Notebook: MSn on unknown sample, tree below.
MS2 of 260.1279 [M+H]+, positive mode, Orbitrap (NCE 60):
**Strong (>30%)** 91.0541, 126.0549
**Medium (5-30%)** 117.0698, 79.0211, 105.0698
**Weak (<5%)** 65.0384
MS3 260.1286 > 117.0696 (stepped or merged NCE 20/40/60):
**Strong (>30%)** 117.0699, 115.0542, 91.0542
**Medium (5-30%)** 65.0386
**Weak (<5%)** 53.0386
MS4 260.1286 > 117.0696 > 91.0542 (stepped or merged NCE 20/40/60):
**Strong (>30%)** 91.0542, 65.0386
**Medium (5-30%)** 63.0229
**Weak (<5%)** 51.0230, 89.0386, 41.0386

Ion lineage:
C15H18NO3+ -(C6H9NO3)-> C9H9+ -(C2H2)-> C7H7+
formula	C15H17NO3
smiles	Cc1c(O)c(=O)ccn1C(CO)Cc1ccccc1
